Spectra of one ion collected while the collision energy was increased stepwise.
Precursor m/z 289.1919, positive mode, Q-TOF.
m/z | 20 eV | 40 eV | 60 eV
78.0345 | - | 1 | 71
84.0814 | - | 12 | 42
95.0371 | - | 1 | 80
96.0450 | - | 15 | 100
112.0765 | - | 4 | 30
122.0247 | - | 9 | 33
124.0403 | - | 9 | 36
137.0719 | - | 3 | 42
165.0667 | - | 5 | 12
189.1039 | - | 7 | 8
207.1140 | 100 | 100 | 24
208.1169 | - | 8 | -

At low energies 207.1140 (C11H15N2O2+) dominates the spectrum; 96.0450 (C5H6NO+) does so at high energies.
Give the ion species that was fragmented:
[M+H]+
What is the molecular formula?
C17H24N2O2
Please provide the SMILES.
CC1CCCN1C(=O)c1ccnc(OC2CCCCC2)c1
